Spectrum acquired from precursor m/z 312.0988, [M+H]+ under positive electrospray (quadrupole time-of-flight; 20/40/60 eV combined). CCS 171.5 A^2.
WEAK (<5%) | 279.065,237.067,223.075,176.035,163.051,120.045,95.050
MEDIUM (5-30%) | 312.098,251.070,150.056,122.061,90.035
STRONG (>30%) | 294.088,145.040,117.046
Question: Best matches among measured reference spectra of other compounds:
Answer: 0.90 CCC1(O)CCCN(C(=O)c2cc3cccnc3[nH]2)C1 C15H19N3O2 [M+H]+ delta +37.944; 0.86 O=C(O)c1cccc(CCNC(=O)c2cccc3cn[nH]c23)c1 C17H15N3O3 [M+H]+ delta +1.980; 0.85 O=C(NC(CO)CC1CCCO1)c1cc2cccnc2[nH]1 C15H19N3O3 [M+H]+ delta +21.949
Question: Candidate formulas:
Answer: C9H13N9O2S (+0.7 ppm), C6H17ClF3N7S (+2.7 ppm), C16H13N3O4 (+2.9 ppm), C10H14N7O3P (+6.3 ppm); 52 CHNOPSFCl formulas within 10 ppm
Question: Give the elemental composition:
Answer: C16H13N3O4
Question: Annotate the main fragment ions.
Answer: 294.088 C16H12N3O3+, 145.040 C8H5N2O+, 117.046 C7H5N2+
Question: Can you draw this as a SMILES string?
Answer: COc1ccc(NC(=O)c2cn3ccccc3n2)c(C(=O)O)c1
